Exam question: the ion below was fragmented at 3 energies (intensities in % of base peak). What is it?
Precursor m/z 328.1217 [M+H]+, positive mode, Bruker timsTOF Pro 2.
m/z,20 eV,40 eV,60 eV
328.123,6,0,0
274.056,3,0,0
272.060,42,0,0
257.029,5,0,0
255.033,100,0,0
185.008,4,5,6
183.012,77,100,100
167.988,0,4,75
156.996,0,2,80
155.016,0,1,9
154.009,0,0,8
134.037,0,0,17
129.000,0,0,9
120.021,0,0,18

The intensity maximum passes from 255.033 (C11H11O5S+) at low energy to 183.012 (C8H7O3S+) at high energy.
formula: C15H21NO5S
smiles: CC(C)(C)NC(=O)CCS(=O)(=O)c1ccc2c(c1)OCCO2
